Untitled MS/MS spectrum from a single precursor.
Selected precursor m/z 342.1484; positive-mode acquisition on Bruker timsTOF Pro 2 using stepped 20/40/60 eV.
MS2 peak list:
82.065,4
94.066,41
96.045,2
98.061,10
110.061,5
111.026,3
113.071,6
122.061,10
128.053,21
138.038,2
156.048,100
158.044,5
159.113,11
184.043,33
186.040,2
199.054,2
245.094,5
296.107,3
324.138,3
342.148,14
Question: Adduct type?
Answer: [M+H]+
Question: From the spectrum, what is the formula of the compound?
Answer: C15H23N3O4S
Question: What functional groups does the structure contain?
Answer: amide; lactam; carbamate; thioether; piperazine
Question: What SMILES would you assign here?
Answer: CCOC(=O)N1CCN(C(=O)C2CSC3(C)CCC(=O)N23)CC1
Question: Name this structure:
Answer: ethyl 4-{7a-methyl-5-oxo-hexahydropyrrolo[2,1-b][1,3]thiazole-3-carbonyl}piperazine-1-carboxylate
